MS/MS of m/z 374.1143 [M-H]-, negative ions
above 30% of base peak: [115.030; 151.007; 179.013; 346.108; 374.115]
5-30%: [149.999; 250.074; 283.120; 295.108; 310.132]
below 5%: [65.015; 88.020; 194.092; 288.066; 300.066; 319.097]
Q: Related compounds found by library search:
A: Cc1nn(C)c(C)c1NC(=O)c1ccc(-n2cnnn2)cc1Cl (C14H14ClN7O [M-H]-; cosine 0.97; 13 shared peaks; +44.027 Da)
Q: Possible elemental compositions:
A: C16H18ClN7O2 (+1.4 ppm), C14H23ClN5O3P (-3.0 ppm), C19H22NO5P (-5.3 ppm), C11H24ClFN5O4P (-6.1 ppm), C13H21F4N3O3S (-6.4 ppm); 105 CHNOPSFCl formulas within 10 ppm
Q: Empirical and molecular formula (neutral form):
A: C16H18ClN7O2
Q: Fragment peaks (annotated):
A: 179.013 C7H4ClN4-, 88.020 C6H2N-
Q: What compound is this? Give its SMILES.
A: COCCn1nc(C)c(NC(=O)c2ccc(-n3cnnn3)cc2Cl)c1C
Q: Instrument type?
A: Bruker timsTOF Pro 2
Q: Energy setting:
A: 20/40/60 eV combined
Q: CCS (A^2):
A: 194.1
